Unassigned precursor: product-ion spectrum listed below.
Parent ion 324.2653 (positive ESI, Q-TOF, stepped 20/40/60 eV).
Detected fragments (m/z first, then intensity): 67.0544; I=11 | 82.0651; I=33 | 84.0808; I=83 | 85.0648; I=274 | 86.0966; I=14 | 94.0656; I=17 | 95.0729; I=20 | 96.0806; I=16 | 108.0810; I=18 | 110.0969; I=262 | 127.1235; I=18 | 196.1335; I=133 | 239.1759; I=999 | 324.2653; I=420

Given [M+H]+, one obtains M = 324.2653 - 1.0073 = 323.2580 Da.
At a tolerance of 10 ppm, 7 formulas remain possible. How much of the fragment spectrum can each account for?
C11H33N9S +0.2 ppm, 80%
C18H33N3O2 +2.3 ppm, 100%
C11H30FN9O +7.1 ppm, 81%
Best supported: C18H33N3O2, mass error +2.3 ppm, RDBE 4.
Peak-by-peak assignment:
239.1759 C13H23N2O2+, loss of piperidine (C5H11N)
196.1335 C11H18NO2+, loss of C7H16N2
110.0969 C7H12N+, loss of C11H22N2O2
85.0648 C5H9O+, loss of C13H25N3O
84.0808 C5H10N+, loss of C13H24N2O2; tetrahydropyridinium (piperidine type)
82.0651 C5H8N+, loss of C13H26N2O2
Portions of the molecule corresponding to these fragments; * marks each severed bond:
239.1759 *C1(CNC(=O)C2OCCC2C)CCN(C)CC1
110.0969 *CC1(*)CCN(C)CC1
85.0648 *C1OCCC1C
84.0808 *N1CCCCC1
With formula C18H33N3O2, the structure that explains the spectrum is CC1CCOC1C(=O)NCC1(N2CCCCC2)CCN(C)CC1.
